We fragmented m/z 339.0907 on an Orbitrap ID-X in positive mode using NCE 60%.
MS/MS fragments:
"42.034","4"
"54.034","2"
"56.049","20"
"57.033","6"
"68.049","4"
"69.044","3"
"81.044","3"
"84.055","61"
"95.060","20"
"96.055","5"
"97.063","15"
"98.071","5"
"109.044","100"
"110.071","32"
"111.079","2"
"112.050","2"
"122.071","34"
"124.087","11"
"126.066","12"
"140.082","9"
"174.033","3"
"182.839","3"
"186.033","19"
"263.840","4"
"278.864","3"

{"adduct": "[M+H]+", "neutral_mass": "338.0849", "candidate_formulas": "C12H15ClN8S (+1.6 ppm), C10H20F2O8S (-3.8 ppm), C14H15FN4O3S (-4.3 ppm); 48 CHNOPSFCl formulas within 5 ppm", "formula": "C14H15FN4O3S", "fragments": "186.033 C6H8N3O2S+, 109.044 C7H6F+, 84.055 C3H6N3+, 68.049 C4H6N+, 56.049 C3H6N+, 42.034 C2H4N+", "diagnostic_ions": "109.044 = fluorobenzyl", "smiles": "Cn1cnnc1S(=O)(=O)C1CN(C(=O)Cc2ccc(F)cc2)C1"}
